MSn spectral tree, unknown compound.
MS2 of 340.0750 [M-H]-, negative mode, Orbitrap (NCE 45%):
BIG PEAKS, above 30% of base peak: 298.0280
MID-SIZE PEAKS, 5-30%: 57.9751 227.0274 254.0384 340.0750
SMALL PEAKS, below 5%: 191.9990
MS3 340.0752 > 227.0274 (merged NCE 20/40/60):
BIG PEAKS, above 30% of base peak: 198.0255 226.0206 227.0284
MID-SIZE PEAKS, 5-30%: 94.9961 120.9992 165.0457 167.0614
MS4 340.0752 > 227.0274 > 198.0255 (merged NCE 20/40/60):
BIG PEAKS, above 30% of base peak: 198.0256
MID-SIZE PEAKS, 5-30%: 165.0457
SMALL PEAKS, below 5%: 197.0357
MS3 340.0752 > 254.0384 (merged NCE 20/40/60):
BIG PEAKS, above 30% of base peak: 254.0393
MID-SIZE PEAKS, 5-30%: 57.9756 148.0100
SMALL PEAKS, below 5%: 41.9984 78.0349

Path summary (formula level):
C17H14N3O3S- -(C5H7NO2)-> C12H7N2OS- -(CHO)-> C11H6N2S-
C17H14N3O3S- -(C4H6O2)-> C13H8N3OS-
{"formula": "C17H15N3O3S", "name": "isopropyl 2-[(3-pyridinylcarbonyl)amino]-1,3-benzothiazole-6-carboxylate", "smiles": "CC(C)OC(=O)c1ccc2nc(NC(=O)c3cccnc3)sc2c1"}
